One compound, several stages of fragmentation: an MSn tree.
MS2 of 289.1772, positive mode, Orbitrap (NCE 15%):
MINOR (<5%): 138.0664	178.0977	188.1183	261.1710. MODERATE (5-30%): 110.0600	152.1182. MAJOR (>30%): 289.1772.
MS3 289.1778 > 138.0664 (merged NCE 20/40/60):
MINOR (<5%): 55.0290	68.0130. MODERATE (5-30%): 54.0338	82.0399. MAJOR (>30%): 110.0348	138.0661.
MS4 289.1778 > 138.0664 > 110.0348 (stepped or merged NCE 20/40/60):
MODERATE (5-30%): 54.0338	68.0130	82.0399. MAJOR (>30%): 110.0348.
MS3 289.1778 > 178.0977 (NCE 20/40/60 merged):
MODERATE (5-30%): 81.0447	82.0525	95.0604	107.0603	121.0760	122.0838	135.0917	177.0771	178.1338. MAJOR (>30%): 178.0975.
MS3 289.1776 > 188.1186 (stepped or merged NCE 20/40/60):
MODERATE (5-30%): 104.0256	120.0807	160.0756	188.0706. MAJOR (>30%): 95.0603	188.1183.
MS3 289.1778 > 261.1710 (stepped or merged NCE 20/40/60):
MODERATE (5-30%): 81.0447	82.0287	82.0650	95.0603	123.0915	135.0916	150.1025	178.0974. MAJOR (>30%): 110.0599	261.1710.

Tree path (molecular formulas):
C14H21N6O+ -(C8H13N3)-> C6H8N3O+ -(C2H4)-> C4H4N3O+
C14H21N6O+ -(C5H9N3)-> C9H12N3O+
C14H21N6O+ -(N2)-> C14H21N4O+
Adduct	[M+H]+
Formula	C14H20N6O
Smiles	O=C(Cc1cn(CC)nn1)N1CCCC(c2ncc[nH]2)C1
